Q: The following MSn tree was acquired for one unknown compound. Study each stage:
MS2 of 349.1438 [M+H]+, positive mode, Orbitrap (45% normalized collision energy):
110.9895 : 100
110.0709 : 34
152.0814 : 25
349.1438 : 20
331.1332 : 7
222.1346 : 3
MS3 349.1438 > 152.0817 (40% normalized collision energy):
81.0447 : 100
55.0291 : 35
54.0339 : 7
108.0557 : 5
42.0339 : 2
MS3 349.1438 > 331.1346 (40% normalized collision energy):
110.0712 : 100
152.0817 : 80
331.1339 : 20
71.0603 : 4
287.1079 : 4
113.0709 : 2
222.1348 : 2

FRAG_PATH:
C15H21N6O2S+ -(H2O)-> C15H19N6OS+
Molecular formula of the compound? C15H20N6O2S. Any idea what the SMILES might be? C1COCCN1c1nc(CNC(=O)c2ccsc2)nc(N(C)C)n1.
